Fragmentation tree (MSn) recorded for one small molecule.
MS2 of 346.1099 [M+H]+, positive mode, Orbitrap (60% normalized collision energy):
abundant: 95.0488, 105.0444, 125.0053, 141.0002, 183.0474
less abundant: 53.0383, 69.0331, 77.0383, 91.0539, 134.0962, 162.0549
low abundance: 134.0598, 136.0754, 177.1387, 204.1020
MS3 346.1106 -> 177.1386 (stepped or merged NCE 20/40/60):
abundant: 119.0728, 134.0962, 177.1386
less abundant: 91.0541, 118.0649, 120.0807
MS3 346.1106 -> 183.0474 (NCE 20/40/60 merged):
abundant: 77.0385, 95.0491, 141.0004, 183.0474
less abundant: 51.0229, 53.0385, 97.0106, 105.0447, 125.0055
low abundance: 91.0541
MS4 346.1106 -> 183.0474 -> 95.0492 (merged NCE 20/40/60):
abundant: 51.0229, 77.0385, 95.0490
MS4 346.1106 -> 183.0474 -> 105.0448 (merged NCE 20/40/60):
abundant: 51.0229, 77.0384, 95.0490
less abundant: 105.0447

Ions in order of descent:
C18H20NO4S+ -(C9H9NO2)-> C9H11O2S+
Formula: C18H19NO4S
Smiles: CC(=O)c1cccc(NC(=O)CCCS(=O)(=O)c2ccccc2)c1
